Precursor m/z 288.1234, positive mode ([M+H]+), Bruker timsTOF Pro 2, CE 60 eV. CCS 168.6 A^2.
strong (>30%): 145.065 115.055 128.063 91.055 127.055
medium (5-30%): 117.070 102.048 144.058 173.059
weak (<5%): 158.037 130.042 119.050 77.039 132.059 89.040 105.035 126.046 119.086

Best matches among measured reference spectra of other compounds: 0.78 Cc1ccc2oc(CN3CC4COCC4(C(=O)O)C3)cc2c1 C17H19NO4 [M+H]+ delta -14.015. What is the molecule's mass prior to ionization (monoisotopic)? 287.1158. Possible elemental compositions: C9H17N7O2S (-1.1 ppm), C16H17NO4 (+1.3 ppm), C8H21N3O6S (+3.5 ppm), C7H22N5O3PS (-6.9 ppm); 31 CHNOPSFCl formulas within 10 ppm. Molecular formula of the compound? C16H17NO4. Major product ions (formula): 145.065 C10H9O+, 144.058 C10H8O+, 128.063 C10H8+, 127.055 C10H7+, 117.070 C9H9+, 115.055 C9H7+, 102.048 C8H6+, 91.055 C7H7+. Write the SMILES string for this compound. Cc1ccc2c(c1)C=C(C(=O)N1CCC(C(=O)O)C1)CO2. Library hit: 1-(6-methyl-2H-chromene-3-carbonyl)pyrrolidine-3-carboxylic acid.
